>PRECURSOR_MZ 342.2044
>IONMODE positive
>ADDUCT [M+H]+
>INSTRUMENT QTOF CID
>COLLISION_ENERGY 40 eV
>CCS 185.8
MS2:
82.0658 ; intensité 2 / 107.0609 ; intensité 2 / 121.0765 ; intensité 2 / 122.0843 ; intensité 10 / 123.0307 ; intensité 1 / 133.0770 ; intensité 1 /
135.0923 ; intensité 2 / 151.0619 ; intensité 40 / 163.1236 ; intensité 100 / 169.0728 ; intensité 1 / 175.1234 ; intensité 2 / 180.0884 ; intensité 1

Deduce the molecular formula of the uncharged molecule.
C17H23N7O
Precursor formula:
C17H24N7O+
What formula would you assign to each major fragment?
163.1236 C10H15N2+, 151.0619 C6H7N4O+, 122.0843 C7H10N2+
Detected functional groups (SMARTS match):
amide; imidazole
Q: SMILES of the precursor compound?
CC1(C)CN(C(=O)c2nc3n(n2)CCCN3)C1c1nccn1C1CC1
